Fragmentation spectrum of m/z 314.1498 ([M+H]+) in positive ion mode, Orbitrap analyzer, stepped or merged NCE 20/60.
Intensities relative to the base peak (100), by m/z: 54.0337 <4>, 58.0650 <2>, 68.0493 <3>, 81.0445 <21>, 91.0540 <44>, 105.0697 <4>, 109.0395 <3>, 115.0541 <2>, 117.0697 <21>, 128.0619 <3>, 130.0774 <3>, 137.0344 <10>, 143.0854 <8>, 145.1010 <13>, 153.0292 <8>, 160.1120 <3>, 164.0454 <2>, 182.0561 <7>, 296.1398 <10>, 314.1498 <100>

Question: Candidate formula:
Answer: C17H19N3O3
Question: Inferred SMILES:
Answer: Cn1nc(C(=O)O)cc1C(=O)N1CCC(Cc2ccccc2)C1
